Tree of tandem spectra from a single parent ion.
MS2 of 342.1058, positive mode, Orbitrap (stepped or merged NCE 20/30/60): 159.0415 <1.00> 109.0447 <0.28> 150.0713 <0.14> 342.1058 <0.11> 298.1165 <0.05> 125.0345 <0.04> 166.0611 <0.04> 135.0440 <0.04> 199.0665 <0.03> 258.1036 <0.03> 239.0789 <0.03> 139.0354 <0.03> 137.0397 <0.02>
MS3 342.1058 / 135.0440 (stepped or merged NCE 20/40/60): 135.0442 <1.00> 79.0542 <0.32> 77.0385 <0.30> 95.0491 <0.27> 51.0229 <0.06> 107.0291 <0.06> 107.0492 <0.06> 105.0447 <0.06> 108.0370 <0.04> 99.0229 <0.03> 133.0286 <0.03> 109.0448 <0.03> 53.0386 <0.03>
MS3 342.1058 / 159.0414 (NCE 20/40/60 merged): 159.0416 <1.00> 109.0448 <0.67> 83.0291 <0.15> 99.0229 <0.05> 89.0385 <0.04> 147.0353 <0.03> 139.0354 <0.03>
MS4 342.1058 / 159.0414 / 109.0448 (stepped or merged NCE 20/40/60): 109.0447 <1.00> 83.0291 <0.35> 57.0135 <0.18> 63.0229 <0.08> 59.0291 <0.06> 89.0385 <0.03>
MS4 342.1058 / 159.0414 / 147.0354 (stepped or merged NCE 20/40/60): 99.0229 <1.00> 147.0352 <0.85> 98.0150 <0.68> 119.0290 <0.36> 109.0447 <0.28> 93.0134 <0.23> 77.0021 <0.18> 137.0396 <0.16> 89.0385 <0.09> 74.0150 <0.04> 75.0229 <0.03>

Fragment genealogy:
C15H15F3N3O3+, minus C7H9N3O3 gives C8H6F3+, minus CF2 gives C7H6F+
- Note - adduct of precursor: [M+H]+
- Which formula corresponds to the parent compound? C15H14F3N3O3
- Structure, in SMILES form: CN(Cc1ccccc1C(F)(F)F)C(=O)Cn1cc(C(=O)O)cn1
